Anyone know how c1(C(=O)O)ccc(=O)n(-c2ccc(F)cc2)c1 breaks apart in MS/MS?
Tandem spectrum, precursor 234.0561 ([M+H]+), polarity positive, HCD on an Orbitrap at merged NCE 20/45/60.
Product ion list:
234.056 [100] C12H9FNO3+
140.034 [12] C6H6NO3+
133.045 [9]
78.034 [8] C5H4N+
122.040 [7]
113.040 [6]
51.023 [4]
75.023 [4] C6H3+
95.013 [3]
188.050 [3] C11H7FNO+
160.056 [3] C10H7FN+
112.039 [3] C5H6NO2+
96.044 [2] C5H6NO+
